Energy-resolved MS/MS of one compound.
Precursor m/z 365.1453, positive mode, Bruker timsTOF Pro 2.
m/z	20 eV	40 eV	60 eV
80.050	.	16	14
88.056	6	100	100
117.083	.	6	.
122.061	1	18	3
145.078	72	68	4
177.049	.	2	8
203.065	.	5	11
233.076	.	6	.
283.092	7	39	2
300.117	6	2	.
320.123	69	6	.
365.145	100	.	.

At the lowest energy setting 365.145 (C17H22FN4O2S+) is the base peak; at the highest, 88.056 (C4H7FN+) is.
Which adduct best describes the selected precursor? [M+H]+
Determine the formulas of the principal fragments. 320.123 C16H19FN3OS+, 145.078 C6H10FN2O+, 122.061 C7H8NO+, 88.056 C4H7FN+, 80.050 C5H6N+
Assigned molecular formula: C17H21FN4O2S
Putative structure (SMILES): N#Cc1c(NC(=O)CCN2CC(F)CC2C(N)=O)sc2c1CCCC2
